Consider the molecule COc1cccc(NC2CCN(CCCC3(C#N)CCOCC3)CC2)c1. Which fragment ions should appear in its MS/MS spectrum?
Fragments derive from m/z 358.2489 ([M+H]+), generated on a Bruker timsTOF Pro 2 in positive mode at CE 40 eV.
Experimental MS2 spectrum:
235.181 100 <C14H23N2O+>, 124.113 22 <C8H14N+>, 137.108 13 <C8H13N2+>, 181.134 7 <C10H17N2O+>, 98.097 6 <C6H12N+>, 110.097 5 <C7H12N+>, 208.170 4 <C13H22NO+>, 207.150 4 <C12H19N2O+>, 84.081 4 <C5H10N+>, 122.097 4 <C8H12N+>, 123.081 3 <C8H11O+>, 154.123 3 <C9H16NO+>, 152.108 2 <C9H14NO+>
Ion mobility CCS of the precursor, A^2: 189.9
